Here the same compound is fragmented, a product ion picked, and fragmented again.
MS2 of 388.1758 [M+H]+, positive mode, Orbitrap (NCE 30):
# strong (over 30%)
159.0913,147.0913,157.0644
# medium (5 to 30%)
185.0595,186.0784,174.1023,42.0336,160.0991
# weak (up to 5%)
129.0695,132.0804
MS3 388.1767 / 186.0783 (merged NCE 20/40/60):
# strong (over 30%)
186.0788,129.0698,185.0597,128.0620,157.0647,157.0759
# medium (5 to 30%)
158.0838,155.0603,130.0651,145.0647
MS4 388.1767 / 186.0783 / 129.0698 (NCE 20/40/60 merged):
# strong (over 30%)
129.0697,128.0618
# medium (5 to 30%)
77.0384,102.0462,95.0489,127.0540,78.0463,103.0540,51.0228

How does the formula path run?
C22H22N5O2+, minus C13H14O2 gives C9H8N5+
Empirical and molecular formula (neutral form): C22H21N5O2
Compound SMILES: Cc1ccc(-n2nnnc2CNC(=O)COc2ccc3ccccc3c2)cc1C
